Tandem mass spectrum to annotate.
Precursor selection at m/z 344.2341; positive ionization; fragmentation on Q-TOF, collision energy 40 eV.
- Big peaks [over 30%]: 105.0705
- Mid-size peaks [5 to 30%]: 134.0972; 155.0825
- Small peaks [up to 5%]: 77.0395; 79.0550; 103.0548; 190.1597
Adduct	[M+H]+
Formula	C20H29N3O2
Smiles	Cc1ccc(CN(Cc2nnc(C3CCCOC3)o2)C(C)(C)C)cc1
